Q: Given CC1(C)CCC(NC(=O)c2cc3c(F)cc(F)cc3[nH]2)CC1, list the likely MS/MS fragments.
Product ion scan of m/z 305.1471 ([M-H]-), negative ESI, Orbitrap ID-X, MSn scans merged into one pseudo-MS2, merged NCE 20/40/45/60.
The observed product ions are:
mz,intensity
85.0082,74
111.0113,29
112.0192,305
132.0253,724
152.0316,999
305.1459,179
